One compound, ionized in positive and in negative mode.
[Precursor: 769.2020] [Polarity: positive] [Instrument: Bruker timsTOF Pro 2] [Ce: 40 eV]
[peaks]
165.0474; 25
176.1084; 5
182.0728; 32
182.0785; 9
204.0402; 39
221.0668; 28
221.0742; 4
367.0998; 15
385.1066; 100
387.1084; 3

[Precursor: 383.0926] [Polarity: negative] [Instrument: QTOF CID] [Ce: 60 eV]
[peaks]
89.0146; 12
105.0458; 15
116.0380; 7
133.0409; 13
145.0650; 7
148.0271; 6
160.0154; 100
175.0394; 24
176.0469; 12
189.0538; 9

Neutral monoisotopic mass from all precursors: 384.0974 from 769.2020 as [2M+H]+, 384.0999 from 383.0926 as [M-H]-.
{"formula": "C19H17ClN4O3", "fragments": "from the [M-H]- precursor, 176.0469 C8H6N3O2-; 160.0154 C7H2N3O2-", "smiles": "Cc1cc(C(=O)NCC2(c3ccc(Cl)cc3)CC2)nc2nc(O)[nH]c(=O)c12"}
